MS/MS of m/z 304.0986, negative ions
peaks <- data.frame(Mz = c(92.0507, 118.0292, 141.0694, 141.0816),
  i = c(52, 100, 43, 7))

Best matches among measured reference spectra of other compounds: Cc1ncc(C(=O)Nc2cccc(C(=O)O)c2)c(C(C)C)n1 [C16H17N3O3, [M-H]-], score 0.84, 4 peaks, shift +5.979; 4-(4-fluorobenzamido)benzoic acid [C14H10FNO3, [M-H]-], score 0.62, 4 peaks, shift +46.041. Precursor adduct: [M-H]-. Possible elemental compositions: C19H15NO3 (+2.2 ppm), C8H17F2N3O7 (+7.9 ppm), C16H19NO3S (-8.8 ppm); 44 CHNOPSFCl formulas within 10 ppm. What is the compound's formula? C19H15NO3. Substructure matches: carboxylic acid; amide; benzene ring. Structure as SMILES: c1cc(NC(=O)Cc2cccc3ccccc23)ccc1C(=O)O. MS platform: Bruker timsTOF Pro 2. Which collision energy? 60 eV. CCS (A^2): 177.2.
